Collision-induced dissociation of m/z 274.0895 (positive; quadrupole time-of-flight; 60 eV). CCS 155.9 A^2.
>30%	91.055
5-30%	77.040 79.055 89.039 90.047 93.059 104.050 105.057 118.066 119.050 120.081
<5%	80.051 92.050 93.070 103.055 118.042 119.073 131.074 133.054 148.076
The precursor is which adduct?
[M+H]+
Neutral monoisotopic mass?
273.0823
Candidate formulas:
C15H15NO2S (-0.5 ppm), C12H13F2NO4 (+3.5 ppm), C8H18ClFN3O2P (+4.8 ppm); 30 CHNOPSFCl formulas within 10 ppm
What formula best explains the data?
C15H15NO2S
Candidate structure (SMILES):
CNC(=O)c1cccc(CSc2ccccc2O)c1
